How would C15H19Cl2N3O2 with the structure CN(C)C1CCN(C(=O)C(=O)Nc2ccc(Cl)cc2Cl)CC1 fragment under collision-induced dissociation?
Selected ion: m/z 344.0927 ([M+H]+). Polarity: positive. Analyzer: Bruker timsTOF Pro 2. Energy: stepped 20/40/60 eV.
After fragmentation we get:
67.054 101 C5H7+
82.029 43 C4H4NO+
82.065 48 C5H8N+
84.081 606 C5H10N+
92.049 35 C6H6N+
110.061 285 C6H8NO+
127.087 326 C6H11N2O+
132.961 77
155.118 56 C8H15N2O+
159.972 249 C6H4Cl2N+
187.967 50 C7H4Cl2NO+
344.093 999 C15H20Cl2N3O2+
CCS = 180.9
